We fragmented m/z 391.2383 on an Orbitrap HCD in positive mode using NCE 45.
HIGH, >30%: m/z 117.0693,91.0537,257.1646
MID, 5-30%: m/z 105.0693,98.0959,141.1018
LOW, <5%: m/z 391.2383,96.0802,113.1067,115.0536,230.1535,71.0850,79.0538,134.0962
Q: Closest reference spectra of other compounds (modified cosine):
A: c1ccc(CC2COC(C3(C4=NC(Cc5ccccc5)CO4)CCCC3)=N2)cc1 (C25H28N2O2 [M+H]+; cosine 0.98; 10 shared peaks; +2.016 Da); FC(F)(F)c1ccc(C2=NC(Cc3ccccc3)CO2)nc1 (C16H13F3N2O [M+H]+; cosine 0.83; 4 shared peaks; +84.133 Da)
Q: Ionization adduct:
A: [M+H]+
Q: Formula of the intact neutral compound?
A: C25H30N2O2
Q: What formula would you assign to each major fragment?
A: 257.1646 C16H21N2O+; 141.1018 C7H13N2O+; 117.0693 C9H9+; 113.1067 C6H13N2+; 105.0693 C8H9+; 98.0959 C6H12N+; 96.0802 C6H10N+; 91.0537 C7H7+
Q: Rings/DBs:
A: 12
Q: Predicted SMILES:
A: CCC(CC)(C1=NC(Cc2ccccc2)CO1)C1=NC(Cc2ccccc2)CO1
